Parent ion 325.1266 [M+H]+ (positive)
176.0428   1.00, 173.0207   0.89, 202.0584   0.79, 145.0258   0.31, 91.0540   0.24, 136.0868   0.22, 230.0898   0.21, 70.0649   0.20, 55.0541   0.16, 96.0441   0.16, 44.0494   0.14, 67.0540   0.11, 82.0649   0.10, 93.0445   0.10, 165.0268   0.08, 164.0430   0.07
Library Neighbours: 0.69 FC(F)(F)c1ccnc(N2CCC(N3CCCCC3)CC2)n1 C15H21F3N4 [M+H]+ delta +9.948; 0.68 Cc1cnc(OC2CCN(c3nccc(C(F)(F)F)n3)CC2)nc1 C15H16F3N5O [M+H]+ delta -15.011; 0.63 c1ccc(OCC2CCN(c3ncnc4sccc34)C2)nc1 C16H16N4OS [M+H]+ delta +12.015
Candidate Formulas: C15H23F3S2 (0.0 ppm), C11H20F4O6 (-0.9 ppm), C15H15F3N4O (-1.5 ppm); 29 CHNOPSFCl formulas within 5 ppm
Formula: C15H15F3N4O
Smiles: O(CC1CCN(c2nccc(C(F)(F)F)n2)C1)c1ccccn1
Instrument: Orbitrap ID-X
Collision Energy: NCE 60
